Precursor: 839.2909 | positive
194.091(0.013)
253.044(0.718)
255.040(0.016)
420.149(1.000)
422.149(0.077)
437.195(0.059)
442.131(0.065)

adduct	[2M+H]+
formula	C22H21N5O2S
fragments	253.044 C14H9N2OS+
smiles	C1CC(c2nc(C)no2)CN(C(=O)c2cn(-c3ccccc3)nc2-c2cccs2)C1
name	3-(3-methyl-1,2,4-oxadiazol-5-yl)-1-[1-phenyl-3-(thiophen-2-yl)-1H-pyrazole-4-carbonyl]piperidine
instrument	Bruker timsTOF Pro 2
collision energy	stepped 20/40/60 eV
ccs	267.8
